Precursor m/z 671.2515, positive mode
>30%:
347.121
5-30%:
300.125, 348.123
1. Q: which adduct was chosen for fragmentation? [2M+Na]+
2. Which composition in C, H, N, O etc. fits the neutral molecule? C16H21FN2O2S
3. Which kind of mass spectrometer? Bruker timsTOF Pro 2
4. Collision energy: 60 eV
5. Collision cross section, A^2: 242.8
